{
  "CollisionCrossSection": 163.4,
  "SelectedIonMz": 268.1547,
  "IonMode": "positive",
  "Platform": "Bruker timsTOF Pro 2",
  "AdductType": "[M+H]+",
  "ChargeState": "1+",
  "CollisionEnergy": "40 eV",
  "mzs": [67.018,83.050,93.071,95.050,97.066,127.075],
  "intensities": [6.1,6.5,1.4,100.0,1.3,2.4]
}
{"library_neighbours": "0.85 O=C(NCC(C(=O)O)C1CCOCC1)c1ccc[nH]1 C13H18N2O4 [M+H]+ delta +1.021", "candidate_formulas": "C14H21NO4 (+1.4 ppm), C12H23F2NOS (+2.2 ppm), C8H22N5O3P (+5.2 ppm), C7H18FN7O3 (+7.1 ppm); 11 CHNOPSFCl formulas within 10 ppm", "formula": "C14H21NO4", "precursor_ion": "C14H22NO4+", "fragments": "95.050 C6H7O+, 83.050 C5H7O+, 67.018 C4H3O+", "groups": "carboxylic acid, amide", "smiles": "O=C(C=C1CCC1)NCC(C(=O)O)C1CCOCC1", "name": "3-(2-cyclobutylideneacetamido)-2-(oxan-4-yl)propanoic acid"}
